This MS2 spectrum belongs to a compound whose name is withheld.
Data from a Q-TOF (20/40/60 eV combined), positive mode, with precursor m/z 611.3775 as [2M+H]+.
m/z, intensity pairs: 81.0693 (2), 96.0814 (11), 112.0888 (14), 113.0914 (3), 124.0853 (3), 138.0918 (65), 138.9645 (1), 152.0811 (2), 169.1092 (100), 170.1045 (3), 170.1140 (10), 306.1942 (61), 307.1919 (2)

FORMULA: C15H23N5O2
SMILES: CCC(NCC(=O)Nc1c(C)n[nH]c1C)c1c(C)noc1C
